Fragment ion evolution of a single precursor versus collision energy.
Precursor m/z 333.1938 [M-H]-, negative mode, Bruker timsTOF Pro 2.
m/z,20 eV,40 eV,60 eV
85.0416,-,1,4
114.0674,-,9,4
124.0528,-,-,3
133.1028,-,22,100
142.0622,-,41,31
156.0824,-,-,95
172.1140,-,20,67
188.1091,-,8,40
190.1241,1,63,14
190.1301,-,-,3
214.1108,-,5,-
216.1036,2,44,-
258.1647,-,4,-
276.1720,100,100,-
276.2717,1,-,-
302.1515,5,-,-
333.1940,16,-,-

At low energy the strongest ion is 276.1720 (C15H22N3O2-), but at high energy 133.1028 (C10H13-) outgrows it.
Q: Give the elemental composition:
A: C17H26N4O3
Q: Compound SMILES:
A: CNC(=O)NCCNC(=O)CNC(=O)c1ccc(C(C)(C)C)cc1
Q: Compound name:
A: 2-[(4-tert-butylphenyl)formamido]-N-{2-[(methylcarbamoyl)amino]ethyl}acetamide
